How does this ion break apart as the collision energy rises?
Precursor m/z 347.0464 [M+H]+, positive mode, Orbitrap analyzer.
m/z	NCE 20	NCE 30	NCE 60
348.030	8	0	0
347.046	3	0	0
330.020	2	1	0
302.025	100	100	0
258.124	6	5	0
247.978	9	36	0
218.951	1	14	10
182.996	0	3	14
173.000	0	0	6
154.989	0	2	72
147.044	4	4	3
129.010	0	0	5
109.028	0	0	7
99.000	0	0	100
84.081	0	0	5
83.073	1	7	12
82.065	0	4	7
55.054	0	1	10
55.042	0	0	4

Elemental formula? C13H15ClN2O5S. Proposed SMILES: NC(=O)C1CCCN(S(=O)(=O)c2ccc(C(=O)O)cc2Cl)C1.
